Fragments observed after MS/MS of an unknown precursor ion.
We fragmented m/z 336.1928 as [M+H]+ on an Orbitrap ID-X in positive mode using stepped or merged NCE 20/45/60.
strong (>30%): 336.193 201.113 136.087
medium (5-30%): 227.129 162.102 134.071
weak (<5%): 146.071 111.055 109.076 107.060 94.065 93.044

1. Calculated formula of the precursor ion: C18H22N7+
2. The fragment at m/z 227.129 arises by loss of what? C5H7N3
3. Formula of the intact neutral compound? C18H21N7
4. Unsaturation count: 12
5. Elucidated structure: Cc1ccnc(N2CCN(c3nccn4nc(C5CC5)cc34)CC2)n1
